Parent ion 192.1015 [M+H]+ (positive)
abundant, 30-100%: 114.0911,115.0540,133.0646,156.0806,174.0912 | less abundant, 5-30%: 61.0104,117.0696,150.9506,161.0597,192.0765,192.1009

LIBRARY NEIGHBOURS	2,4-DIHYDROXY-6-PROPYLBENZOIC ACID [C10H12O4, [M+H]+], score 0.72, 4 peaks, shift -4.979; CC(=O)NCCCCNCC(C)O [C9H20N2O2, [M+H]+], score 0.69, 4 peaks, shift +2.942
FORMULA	C11H13NO2
RDBE	6
GROUPS	carboxylic acid, secondary amine, benzene ring
SMILES	C1Cc2ccccc2C1(NC)C(=O)O
NAME	1-(methylamino)-2,3-dihydro-1H-indene-1-carboxylic acid
INSTRUMENT	Orbitrap ID-X
COLLISION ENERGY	NCE 30
